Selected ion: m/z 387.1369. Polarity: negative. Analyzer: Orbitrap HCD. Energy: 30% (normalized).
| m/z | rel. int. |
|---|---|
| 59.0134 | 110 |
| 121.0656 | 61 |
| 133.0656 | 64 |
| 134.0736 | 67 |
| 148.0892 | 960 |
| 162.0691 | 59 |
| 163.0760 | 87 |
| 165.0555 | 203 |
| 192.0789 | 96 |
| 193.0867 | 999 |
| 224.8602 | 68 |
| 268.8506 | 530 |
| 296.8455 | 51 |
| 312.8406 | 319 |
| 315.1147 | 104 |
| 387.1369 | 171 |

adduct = [M-H]-
neutral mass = 388.1441
formula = C22H25ClO4
rdbe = 10
smiles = Cc1c(CCC(=O)O)ccc(OCc2cc(Cl)cc3c2OC(C)(C)C3)c1C
